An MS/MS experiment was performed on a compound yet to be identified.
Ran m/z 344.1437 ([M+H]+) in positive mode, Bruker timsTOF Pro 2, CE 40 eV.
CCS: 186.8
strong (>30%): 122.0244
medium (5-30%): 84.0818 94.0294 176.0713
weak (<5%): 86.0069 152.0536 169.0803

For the [M+H]+ case the neutral comes to 344.1437 - 1.0073 = 343.1364 Da.
Candidate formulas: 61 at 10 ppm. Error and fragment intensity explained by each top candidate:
C12H20F3N3O5 +2.7 ppm, 100%
C18H21N3O2S +2.8 ppm, 100%
C13H22ClN7S +5.3 ppm, 100%
Fragments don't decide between C18H21N3O2S and C12H20F3N3O5 here. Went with C18H21N3O2S (+2.8 ppm, RDBE 10).
The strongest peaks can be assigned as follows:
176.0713 C10H10NO2+, loss of C8H12N2S
152.0536 C8H10NS+, loss of C10H12N2O2
122.0244 C6H4NO2+, loss of C12H18N2S
94.0294 C5H4NO+, loss of C13H18N2OS
84.0818 C5H10N+, loss of C13H12N2O2S; tetrahydropyridinium (piperidine type)
All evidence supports C18H21N3O2S with the connectivity O=C(c1ccc(OCC2CC2)nc1)N1CCCCC1c1nccs1.
